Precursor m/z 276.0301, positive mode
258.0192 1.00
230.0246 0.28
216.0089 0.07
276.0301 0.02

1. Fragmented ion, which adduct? [M+H]+
2. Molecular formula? C11H8F3NO2S
3. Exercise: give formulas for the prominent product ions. 258.0192 C11H7F3NOS+, 230.0246 C10H7F3NS+, 216.0089 C9H5F3NS+
4. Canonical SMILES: O=C(O)CCc1nc2cc(C(F)(F)F)ccc2s1
5. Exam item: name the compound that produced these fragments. 3-[5-(trifluoromethyl)-1,3-benzothiazol-2-yl]propanoic acid
6. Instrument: Orbitrap ID-X
7. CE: NCE 30%
